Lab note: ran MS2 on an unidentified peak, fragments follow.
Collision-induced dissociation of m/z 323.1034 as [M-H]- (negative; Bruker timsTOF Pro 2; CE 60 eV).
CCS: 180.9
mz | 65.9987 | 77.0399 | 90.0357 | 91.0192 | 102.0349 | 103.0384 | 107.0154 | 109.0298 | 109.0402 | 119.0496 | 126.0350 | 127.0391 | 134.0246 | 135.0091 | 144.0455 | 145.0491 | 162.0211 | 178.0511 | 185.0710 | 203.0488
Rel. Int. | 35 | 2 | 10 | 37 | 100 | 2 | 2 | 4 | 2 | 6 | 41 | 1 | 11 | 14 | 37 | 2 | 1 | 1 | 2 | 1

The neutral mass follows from [M-H]- as 323.1034 + 1.0073 = 324.1107 Da.
63 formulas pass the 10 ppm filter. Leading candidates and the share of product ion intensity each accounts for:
C18H16N2O4 -1.0 ppm, 100%
C13H17ClN6O2 +1.6 ppm, 100%
C12H17N6O3P +2.2 ppm, 100%
C11H16N8O2S -3.1 ppm, 100%
C11H13FN8O3 +3.7 ppm, 100%
Candidate C18H16N2O4 preferred (-1.0 ppm, RDBE 12); candidates such as C13H17ClN6O2 achieve the same coverage only with more heteroatom kinds.
Fragments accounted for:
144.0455 C9H6NO-, loss of C9H9NO3
126.0350 C9H4N-, loss of C9H11NO4
102.0349 C7H4N-, loss of C11H11NO4
91.0192 C6H3O-, loss of C12H12N2O3
65.9987 C3NO-, loss of C15H15NO3
Fragment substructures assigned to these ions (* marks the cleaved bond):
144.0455 *c1ncc(-c2ccccc2)o1
65.9987 *c1cnc(*)o1
Assigned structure c1(C(=O)NC(C)c2ncc(-c3ccccc3)o2)ccc(O)cc1O; molecular formula C18H16N2O4.
